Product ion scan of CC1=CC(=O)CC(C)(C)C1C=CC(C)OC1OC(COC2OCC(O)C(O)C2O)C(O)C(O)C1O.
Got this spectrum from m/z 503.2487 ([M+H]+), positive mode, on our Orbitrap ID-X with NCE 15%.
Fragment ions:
strong (>30%): 191.1432 [C13H19O+] 209.1539 [C13H21O2+]
medium (5-30%): 133.1013 [C10H13+] 371.2068 [C19H31O7+]
weak (<5%): 137.0964 [C9H13O+]
